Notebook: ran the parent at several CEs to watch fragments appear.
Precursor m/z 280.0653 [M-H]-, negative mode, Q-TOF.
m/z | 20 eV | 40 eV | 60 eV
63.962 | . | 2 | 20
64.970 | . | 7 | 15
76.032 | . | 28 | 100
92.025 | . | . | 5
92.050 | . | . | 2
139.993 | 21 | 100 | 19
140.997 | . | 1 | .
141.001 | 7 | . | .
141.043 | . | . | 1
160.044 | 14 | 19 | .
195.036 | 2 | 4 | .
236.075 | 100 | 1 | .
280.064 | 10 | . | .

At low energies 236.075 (C12H14NO2S-) dominates the spectrum; 76.032 (C6H4-) does so at high energies.
FRAGMENTS	236.075 C12H14NO2S-; 160.044 C6H10NO2S-; 139.993 C6H4O2S-; 76.032 C6H4-; 64.970 HO2S-; 63.962 O2S-
FORMULA	C13H15NO4S
SMILES	C=CCN(CC=C)S(=O)(=O)c1ccc(C(=O)O)cc1
